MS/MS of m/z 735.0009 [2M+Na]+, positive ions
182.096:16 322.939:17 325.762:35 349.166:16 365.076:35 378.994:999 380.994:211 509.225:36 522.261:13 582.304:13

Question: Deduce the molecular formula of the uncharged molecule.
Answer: C14H13ClN2O3S2
Question: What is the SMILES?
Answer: CC1(C(=O)O)CCN(C(=O)c2csc(-c3ccc(Cl)s3)n2)C1
Question: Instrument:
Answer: Bruker timsTOF Pro 2
Question: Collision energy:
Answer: 20/40/60 eV combined
Question: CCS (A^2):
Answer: 290.8
